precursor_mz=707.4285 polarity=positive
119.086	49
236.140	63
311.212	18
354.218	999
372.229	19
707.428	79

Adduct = [2M+H]+
Formula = C21H27N3O2
Precursor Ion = C42H55N6O4+
Fragments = 354.218 C21H28N3O2+, 236.140 C12H18N3O2+, 119.086 C9H11+
Smiles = CCCNC(=O)c1cccc(CNC(=O)NCc2ccc(CC)cc2)c1
Name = 3-[({[(4-ethylphenyl)methyl]carbamoyl}amino)methyl]-N-propylbenzamide
Instrument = Bruker timsTOF Pro 2
Collision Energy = 20 eV
Ccs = 265.2
